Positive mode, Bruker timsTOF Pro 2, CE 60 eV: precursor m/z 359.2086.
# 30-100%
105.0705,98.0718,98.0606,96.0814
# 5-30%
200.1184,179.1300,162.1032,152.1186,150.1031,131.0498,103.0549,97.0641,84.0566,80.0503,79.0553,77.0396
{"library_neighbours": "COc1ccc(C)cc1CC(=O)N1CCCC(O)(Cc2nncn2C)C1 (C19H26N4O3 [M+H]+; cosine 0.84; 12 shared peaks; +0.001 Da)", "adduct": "[M+H]+", "candidate_formulas": "C19H26N4O3 (+2.3 ppm), C18H30O7 (+6.1 ppm), C16H30N4O3S (-7.1 ppm); 44 CHNOPSFCl formulas within 10 ppm", "formula": "C19H26N4O3", "fragments": "105.0705 C8H9+; 98.0718 C4H8N3+; 96.0814 C6H10N+", "smiles": "COCc1cccc(CC(=O)N2CCCC(O)(Cc3nncn3C)C2)c1"}
